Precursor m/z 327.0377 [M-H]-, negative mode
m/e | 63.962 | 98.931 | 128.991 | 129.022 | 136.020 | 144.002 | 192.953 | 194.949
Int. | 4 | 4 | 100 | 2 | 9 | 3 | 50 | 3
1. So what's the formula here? C14H14ClFN2O2S
2. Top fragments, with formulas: 192.953 C6H3ClFO2S-, 128.991 C6H3ClF-, 63.962 O2S-
3. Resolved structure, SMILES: S(=O)(=O)(NCC(N)c1ccccc1)c1cc(F)ccc1Cl
4. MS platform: Bruker timsTOF Pro 2
5. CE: 40 eV
6. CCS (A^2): 170.7
